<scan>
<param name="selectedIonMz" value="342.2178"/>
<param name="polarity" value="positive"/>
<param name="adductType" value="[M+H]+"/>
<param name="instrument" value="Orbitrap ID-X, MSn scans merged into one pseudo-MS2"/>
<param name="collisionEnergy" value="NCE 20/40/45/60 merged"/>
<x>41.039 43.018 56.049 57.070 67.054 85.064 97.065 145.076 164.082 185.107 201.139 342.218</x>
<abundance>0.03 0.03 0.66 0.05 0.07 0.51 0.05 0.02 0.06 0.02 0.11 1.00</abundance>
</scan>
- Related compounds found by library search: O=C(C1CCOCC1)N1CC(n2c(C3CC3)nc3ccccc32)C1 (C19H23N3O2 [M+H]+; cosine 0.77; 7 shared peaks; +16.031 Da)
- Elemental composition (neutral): C20H27N3O2
- Formula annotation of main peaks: 201.139 C13H17N2+; 97.065 C6H9O+; 85.064 C5H9O+; 67.054 C5H7+; 57.070 C4H9+; 56.049 C3H6N+; 43.018 C2H3O+; 41.039 C3H5+
- Can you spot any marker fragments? 57.070 = butyl cation
- What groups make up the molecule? amide, benzene ring, imidazole
- Output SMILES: CC(C)(C)c1nc2ccccc2n1C1CN(C(=O)C2CCCCO2)C1
